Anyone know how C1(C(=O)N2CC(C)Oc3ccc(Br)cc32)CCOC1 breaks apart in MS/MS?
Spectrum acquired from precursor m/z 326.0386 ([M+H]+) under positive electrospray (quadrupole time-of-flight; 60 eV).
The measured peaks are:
+++ >30%: 202.087 | ++ 5-30%: 120.045; 132.045; 146.061; 149.084; 161.049; 162.056; 197.956
CCS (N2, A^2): 163.1
